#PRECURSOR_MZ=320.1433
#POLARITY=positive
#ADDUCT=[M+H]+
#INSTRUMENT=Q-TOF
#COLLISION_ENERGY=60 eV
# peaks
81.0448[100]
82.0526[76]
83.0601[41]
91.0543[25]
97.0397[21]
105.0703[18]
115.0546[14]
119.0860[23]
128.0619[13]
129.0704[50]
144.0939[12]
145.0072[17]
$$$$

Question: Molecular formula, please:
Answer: C16H21N3O2S
Question: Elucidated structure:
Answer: Cc1ccc(C2CCN(S(=O)(=O)c3ccnn3C)C2)c(C)c1
Question: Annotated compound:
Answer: 5-{[3-(2,4-dimethylphenyl)pyrrolidin-1-yl]sulfonyl}-1-methyl-1H-pyrazole
